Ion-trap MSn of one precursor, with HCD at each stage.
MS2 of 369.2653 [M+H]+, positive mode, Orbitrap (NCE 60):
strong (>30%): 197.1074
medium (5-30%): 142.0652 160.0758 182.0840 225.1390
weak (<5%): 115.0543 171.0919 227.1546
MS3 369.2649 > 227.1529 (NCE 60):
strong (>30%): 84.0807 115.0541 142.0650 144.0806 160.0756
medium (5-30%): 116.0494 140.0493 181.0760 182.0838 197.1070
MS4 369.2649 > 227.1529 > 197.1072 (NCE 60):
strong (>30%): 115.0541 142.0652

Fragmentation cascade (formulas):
C22H33N4O+ -(C7H14N2O)-> C15H19N2+ -(C2H6)-> C13H13N2+
Formula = C22H32N4O
Smiles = OC(CNCc1cc2ccccc2nc1N1CCCCC1)CN1CCCC1
